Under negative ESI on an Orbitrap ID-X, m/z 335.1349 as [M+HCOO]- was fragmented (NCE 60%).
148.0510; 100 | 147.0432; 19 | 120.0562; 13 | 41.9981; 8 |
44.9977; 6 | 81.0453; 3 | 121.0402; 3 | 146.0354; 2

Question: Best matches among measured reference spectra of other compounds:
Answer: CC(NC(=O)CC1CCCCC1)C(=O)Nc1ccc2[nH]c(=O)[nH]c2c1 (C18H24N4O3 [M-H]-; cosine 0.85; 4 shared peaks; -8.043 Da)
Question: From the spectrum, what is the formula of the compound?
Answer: C14H18N4O3
Question: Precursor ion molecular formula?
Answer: C15H19N4O5-
Question: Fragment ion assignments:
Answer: 148.0510 C7H6N3O-; 147.0432 C7H5N3O-; 120.0562 C6H6N3-
Question: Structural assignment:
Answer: O=C(CN1CCCC1CO)Nc1ccc2[nH]c(=O)[nH]c2c1
